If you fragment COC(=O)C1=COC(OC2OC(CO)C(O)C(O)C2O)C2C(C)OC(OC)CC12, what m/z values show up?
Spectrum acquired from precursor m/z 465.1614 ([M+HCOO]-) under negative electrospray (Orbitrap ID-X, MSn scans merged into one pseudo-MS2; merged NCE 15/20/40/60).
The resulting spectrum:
30-100%: 44.9979 [CHO2-]; 67.0188 [C4H3O-]; 68.9981 [C3HO2-]; 101.0244 [C4H5O3-]; 127.0400 [C6H7O3-]; 257.1020 [C12H17O6-]. 5-30%: 155.0349 [C7H7O4-]; 465.1599. 0-5%: 95.0138 [C5H3O2-]; 112.0166 [C5H4O3-]; 153.0558 [C8H9O3-].
